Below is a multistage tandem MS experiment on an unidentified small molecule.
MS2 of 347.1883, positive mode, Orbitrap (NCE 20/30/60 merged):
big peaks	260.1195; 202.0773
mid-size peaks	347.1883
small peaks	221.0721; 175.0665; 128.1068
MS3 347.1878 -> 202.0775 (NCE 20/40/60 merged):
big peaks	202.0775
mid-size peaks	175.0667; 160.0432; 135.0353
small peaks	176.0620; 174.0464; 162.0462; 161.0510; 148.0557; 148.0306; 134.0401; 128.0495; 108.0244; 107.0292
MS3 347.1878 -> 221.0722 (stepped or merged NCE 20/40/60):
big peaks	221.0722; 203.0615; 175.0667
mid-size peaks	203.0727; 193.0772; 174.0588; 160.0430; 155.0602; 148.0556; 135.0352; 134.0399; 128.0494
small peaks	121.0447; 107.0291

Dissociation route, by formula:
C18H24FN4O2+ -(C7H15NO2)-> C11H9FN3+
Question: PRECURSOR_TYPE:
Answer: [M+H]+
Question: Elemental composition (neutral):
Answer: C18H23FN4O2
Question: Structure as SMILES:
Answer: Cc1nc2cc(F)cc(C(=O)NC(C)CN3CCOCC3)c2nc1C
